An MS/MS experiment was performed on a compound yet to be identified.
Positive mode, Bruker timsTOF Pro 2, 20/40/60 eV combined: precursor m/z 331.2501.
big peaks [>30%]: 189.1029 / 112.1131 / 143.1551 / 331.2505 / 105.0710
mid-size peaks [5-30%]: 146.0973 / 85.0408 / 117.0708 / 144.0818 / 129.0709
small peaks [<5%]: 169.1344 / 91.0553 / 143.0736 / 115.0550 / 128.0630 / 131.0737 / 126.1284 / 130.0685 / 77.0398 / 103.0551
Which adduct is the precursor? [M+H]+. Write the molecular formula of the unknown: C19H30N4O. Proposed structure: CNCCC1CCN(C(=O)NCC2Cc3ccccc3CN2)CC1.
